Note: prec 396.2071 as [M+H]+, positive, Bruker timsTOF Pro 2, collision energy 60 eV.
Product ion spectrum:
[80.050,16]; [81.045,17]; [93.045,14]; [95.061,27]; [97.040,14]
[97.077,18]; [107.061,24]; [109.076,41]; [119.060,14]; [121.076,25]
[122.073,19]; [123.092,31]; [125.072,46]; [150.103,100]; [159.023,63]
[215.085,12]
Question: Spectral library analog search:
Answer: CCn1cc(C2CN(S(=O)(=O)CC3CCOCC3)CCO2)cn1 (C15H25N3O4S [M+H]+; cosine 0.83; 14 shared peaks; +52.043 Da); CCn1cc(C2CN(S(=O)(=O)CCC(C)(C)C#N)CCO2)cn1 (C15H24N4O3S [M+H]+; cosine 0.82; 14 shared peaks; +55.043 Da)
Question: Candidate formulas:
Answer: C18H29N5O3S (+1.8 ppm), C25H30ClNO (-4.5 ppm), C13H29F4N5O2S (+5.1 ppm), C15H31Cl2N7O (+7.9 ppm); 62 CHNOPSFCl formulas within 10 ppm
Question: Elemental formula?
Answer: C18H29N5O3S
Question: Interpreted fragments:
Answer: 150.103 C8H12N3+; 125.072 C6H9N2O+; 109.076 C6H9N2+
Question: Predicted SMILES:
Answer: CCn1cc(C2CN(S(=O)(=O)c3c(C)nn(CC(C)C)c3C)CCO2)cn1
